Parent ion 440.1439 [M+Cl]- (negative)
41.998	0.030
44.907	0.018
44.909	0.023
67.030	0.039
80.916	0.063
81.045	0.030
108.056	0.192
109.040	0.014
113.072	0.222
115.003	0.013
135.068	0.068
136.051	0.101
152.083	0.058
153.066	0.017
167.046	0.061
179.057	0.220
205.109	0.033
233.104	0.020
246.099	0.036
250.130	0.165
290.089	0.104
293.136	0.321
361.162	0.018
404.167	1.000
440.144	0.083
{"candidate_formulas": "C17H26ClF2N5O2 (+0.5 ppm), C10H28FN9O3S2 (+1.1 ppm), C13H24F5N7S (+2.7 ppm), C17H23N7O5 (-3.9 ppm); 57 CHNOPSFCl formulas within 5 ppm", "formula": "C17H23N7O5", "class": "Organic acids and derivatives > Carboxylic acids and derivatives > Amino acids, peptides, and analogues", "smiles": "CN1C(=O)CC(C(=O)NC(Cc2cnc[nH]2)C(=O)N2CCCC2C(N)=O)NC1=O", "name": "Taltirelin", "instrument": "Orbitrap ID-X, MSn scans merged into one pseudo-MS2", "collision_energy": "NCE 15/20/40/60 merged"}
